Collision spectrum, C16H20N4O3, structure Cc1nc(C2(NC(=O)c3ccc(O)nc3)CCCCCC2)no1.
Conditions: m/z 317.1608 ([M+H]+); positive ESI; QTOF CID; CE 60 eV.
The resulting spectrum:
(188.108, 10), (139.050, 22), (137.107, 24), (122.024, 100), (121.040, 22), (120.081, 15), (112.113, 19), (109.076, 10), (96.080, 10), (95.086, 40), (94.029, 81), (93.070, 35), (92.049, 7), (91.055, 29), (82.065, 7), (79.055, 11), (78.034, 33), (77.039, 32), (67.054, 21), (66.034, 7)
Ion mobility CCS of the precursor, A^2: 174.6
